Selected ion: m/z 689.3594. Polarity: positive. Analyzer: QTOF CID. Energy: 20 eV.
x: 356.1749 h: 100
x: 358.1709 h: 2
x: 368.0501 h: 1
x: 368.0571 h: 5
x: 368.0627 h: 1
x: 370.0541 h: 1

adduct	[2M+Na]+
formula	C18H24FN3O2
fragments	356.1749 C18H24FN3NaO2+
